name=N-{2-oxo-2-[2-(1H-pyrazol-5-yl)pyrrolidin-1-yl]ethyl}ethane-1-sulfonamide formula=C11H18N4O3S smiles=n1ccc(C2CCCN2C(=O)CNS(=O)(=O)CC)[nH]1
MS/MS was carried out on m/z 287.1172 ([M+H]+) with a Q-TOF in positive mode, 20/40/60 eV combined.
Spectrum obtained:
77.039 25
80.050 34 C5H6N+
81.046 162 C4H5N2+
94.066 111 C6H8N+
109.077 46 C6H9N2+
119.061 43 C7H7N2+
121.077 771 C7H9N2+
122.028 41 C3H8NO2S+
138.104 134 C7H12N3+
148.088 145 C8H10N3+
176.083 42 C9H10N3O+
176.107 21
177.114 89 C9H13N4+
194.117 36
287.118 999 C11H19N4O3S+
